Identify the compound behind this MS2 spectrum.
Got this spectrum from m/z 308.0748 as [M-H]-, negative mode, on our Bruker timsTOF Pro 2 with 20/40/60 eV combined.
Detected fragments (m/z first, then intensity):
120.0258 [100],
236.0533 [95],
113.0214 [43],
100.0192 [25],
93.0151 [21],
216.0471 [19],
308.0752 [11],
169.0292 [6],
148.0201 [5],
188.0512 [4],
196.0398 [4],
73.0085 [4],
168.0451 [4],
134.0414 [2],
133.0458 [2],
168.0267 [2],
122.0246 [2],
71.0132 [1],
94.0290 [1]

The [M-H]- assignment implies a neutral mass of 308.0748 + 1.0073 = 309.0821 Da.
formula_candidates=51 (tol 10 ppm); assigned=C15H13F2NO4; error=+2.6 ppm; rdbe=9
Peak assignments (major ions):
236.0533 C12H8F2NO2-, loss of C3H4O2
216.0471 C12H7FNO2-, loss of C3H5FO2
120.0258 C7H3FN-, loss of C8H9FO4
113.0214 C6H3F2-, loss of C9H9NO4
93.0151 C6H2F-, loss of C9H10FNO4
Substructure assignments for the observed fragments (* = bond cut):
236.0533 *N(Cc1cccc(F)c1F)C(=O)c1ccoc1
113.0214 *c1cccc(F)c1F
The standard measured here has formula C15H13F2NO4 and structure O=C(O)CCN(Cc1cccc(F)c1F)C(=O)c1ccoc1.
